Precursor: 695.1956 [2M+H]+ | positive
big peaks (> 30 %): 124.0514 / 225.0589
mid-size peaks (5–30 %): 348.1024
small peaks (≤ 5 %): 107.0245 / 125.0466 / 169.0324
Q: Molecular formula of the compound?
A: C16H17N3O4S
Q: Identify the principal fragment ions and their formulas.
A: 124.0514 C5H6N3O+; 107.0245 C5H3N2O+
Q: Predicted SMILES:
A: CS(=O)(=O)c1ccc(C2(NC(=O)c3cccnn3)CCOC2)cc1
Q: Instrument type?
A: Bruker timsTOF Pro 2
Q: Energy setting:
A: 40 eV
Q: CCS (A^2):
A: 237.8
